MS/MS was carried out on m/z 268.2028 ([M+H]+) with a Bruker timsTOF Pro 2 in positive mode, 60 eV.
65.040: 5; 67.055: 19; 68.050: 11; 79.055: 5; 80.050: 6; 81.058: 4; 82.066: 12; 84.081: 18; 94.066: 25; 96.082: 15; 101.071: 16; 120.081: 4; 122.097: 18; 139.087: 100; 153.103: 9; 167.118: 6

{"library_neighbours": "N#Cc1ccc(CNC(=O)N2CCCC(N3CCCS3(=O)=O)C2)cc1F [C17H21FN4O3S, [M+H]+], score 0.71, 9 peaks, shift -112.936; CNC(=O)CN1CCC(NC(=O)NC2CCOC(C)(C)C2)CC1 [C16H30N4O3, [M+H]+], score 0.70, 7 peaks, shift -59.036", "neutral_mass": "267.1947", "formula": "C14H25N3O2", "fragments": "139.087 C7H11N2O+; 94.066 C6H8N+; 67.055 C5H7+", "diagnostic_ions": "84.081 = tetrahydropyridinium (piperidine type)", "smiles": "O=C1NCCCN1C1CCN(CC2(O)CCC2)CC1"}
